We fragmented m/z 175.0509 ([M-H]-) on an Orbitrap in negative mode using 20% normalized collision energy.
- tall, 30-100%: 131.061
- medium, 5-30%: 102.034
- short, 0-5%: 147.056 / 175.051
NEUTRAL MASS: 176.0586
FORMULA: C9H8N2O2
SMILES: O=C(O)Cn1ncc2ccccc21
